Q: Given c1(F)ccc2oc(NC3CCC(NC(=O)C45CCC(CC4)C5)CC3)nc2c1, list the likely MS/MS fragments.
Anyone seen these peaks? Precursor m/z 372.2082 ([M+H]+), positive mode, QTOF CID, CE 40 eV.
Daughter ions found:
81.0711:0.084 C6H9+ / 95.0865:0.307 C7H11+ / 123.0812:0.443 / 140.1080:0.891 C8H14NO+ / 153.0465:0.203 C7H6FN2O+ / 220.1700:1.000 C14H22NO+ / 233.1093:0.034 C13H14FN2O+
